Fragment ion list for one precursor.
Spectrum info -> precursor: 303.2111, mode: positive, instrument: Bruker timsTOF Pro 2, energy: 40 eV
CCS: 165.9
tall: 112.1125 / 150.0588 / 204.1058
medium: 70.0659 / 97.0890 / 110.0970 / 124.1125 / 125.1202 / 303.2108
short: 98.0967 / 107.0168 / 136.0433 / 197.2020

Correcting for [M+H]+, the parent compound comes out at 303.2111 - 1.0073 = 302.2038 Da.
Formula: C15H30N2O2S, +3.4 ppm, RDBE 2 (one of 11 candidates at 10 ppm).
Given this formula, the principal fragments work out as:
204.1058 C9H18NO2S+, loss of C6H13N
150.0588 C5H12NO2S+, loss of C10H19N
125.1202 C8H15N+, loss of C7H16NO2S
112.1125 C7H14N+, loss of C8H17NO2S
110.0970 C7H12N+, loss of C8H19NO2S
97.0890 C6H11N+, loss of C9H20NO2S
70.0659 C4H8N+, loss of C11H23NO2S
Fragment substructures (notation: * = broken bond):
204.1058 *CC1CCCN(CCS(C)(=O)=O)C1
112.1125 *CN1CCC(C)CC1
110.0970 *CN1CCC(C)CC1
97.0890 *N1CCC(C)CC1
Thus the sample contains 1-{[1-(2-methanesulfonylethyl)piperidin-3-yl]methyl}-4-methylpiperidine (C15H30N2O2S), drawn as CC1CCN(CC2CCCN(CCS(C)(=O)=O)C2)CC1.
